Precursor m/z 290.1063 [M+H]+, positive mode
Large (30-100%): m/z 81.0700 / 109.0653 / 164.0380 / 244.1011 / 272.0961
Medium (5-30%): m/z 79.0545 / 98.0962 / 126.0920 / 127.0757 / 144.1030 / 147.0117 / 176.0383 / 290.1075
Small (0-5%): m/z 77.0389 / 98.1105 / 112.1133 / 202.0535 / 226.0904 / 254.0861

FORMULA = C12H19NO5S
PRECURSOR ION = C12H20NO5S+
FRAGMENTS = 272.0961 C12H18NO4S+, 244.1011 C11H18NO3S+, 164.0380 C5H10NO3S+, 127.0757 C7H11O2+, 126.0920 C7H12NO+, 109.0653 C7H9O+, 98.0962 C6H12N+, 81.0700 C6H9+
GROUPS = carboxylic acid; amide; sulfone
NAME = 2-(cyclopropylmethyl)-3-[(1,1-dioxo-1lambda6-thiolan-2-yl)formamido]propanoic acid
SMILES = C(CNC(=O)C1CCCS1(=O)=O)(CC1CC1)C(=O)O
INSTRUMENT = Bruker timsTOF Pro 2
COLLISION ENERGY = 20 eV
CCS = 164.2
